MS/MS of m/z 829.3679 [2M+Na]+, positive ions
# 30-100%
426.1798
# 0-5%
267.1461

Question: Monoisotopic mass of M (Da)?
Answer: 403.1896
Question: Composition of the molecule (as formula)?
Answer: C24H25N3O3
Question: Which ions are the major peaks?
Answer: 426.1798 C24H25N3NaO3+, 267.1461 C15H20N2NaO+
Question: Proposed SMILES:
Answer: O=C(C1CCN(C(=O)Cc2noc3ccccc23)CC1)N1CCc2ccccc2C1
Question: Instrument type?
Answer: Bruker timsTOF Pro 2
Question: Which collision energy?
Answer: 60 eV
Question: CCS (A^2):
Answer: 278.1
